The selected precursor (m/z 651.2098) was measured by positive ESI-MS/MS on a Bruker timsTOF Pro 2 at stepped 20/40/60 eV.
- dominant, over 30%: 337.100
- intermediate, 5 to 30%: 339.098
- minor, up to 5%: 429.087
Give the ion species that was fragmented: [2M+Na]+
Suggest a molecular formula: C14H19FN2O3S
